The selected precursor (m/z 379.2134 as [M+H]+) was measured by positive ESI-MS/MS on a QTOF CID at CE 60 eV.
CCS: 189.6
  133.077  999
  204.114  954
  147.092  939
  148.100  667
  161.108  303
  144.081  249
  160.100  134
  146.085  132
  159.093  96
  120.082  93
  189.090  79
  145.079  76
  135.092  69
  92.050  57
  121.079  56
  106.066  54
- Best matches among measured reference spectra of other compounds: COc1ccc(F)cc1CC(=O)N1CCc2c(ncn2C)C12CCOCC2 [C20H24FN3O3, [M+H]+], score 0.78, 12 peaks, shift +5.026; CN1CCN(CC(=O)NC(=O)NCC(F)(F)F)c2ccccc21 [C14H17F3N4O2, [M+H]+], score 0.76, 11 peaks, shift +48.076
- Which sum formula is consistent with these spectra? C22H26N4O2
- Key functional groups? amide; benzene ring; indole; imidazole
- What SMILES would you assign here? Cn1cnc2c1CCN(C(=O)Cc1cc3ccccc3n1C)C21CCOCC1
